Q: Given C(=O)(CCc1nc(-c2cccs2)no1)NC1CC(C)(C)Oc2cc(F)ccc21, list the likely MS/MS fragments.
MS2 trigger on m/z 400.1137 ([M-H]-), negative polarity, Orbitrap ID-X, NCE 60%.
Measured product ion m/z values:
# INTENSE (> 30 %)
138.0363 [C7H5FNO-],136.0207 [C7H3FNO-],41.9983 [CNO-]
# MODERATE (5–30 %)
149.0411 [C9H6FO-],111.0254 [C6H4FO-]
# FAINT (≤ 5 %)
192.0473 [C10H7FNO2-],177.0722 [C11H10FO-],173.0392,164.0053 [C7H4N2OS-],161.0411 [C10H6FO-],109.0772,63.9623
